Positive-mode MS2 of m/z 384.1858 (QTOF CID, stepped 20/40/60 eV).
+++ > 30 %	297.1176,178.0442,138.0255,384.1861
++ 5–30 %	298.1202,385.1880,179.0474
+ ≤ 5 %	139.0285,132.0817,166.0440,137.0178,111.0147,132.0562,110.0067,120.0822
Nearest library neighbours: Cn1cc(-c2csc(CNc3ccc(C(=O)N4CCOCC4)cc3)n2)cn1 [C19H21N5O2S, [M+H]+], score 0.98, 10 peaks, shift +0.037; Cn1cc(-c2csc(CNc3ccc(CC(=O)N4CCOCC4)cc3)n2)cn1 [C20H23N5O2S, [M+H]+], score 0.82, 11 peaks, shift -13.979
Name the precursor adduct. [M+H]+
Formula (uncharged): C20H25N5OS
So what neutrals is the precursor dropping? C4H9NO (morpholine) to 297.1176
Present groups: tertiary amine; aniline nitrogen; benzene ring; morpholine; pyrazole; thiazole
Structure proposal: Cn1cc(-c2csc(CNc3ccc(CCN4CCOCC4)cc3)n2)cn1
